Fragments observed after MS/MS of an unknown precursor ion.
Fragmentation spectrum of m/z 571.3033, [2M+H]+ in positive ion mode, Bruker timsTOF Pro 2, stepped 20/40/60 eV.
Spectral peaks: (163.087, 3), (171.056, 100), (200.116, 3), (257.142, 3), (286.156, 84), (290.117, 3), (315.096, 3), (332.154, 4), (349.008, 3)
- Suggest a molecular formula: C16H19N3O2
- SMILES: CC1COCCN(C(=O)c2ccc(-n3cccn3)cc2)C1
